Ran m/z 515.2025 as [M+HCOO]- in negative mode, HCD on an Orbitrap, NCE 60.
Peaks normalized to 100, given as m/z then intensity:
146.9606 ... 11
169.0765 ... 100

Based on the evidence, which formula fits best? C24H25F3N6O. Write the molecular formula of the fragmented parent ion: C25H26F3N6O3-. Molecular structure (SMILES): N1(C(=O)NC2CCN(c3ccc(C(F)(F)F)cn3)CC2)CC=C(c2c[nH]c3ncccc23)CC1.
